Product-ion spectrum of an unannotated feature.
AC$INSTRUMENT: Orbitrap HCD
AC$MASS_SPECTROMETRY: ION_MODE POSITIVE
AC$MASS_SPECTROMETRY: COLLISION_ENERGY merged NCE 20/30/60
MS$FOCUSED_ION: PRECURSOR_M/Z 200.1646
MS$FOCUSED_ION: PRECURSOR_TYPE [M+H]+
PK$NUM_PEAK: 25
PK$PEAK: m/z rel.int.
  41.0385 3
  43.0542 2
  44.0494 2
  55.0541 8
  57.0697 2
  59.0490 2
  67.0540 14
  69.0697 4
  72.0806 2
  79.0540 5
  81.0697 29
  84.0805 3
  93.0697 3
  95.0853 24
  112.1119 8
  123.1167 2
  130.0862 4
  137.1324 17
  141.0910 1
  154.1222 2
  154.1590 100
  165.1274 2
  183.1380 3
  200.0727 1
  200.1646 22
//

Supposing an [M+H]+ ion, M works out to 200.1646 - 1.0073 = 199.1573 Da.
Formula: C11H21NO2 | error +0.5 ppm | RDBE 2 | only hit within 5 ppm
Identify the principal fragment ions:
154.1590 C10H20N+, loss of formic acid (or H2O + CO) (CH2O2)
137.1324 C10H17+, loss of CH5NO2
95.0853 C7H11+, loss of C4H11NO2
81.0697 C6H9+, loss of C5H13NO2
67.0540 C5H7+, loss of C6H15NO2
Observed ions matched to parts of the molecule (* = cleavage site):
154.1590 *C1(N)CC(C)CCC1C(C)C
137.1324 *C1(*)CC(C)CCC1C(C)C
81.0697 *CCC(*)C(C)C
The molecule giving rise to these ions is CC1CCC(C(C)C)C(N)(C(=O)O)C1 (C11H21NO2).
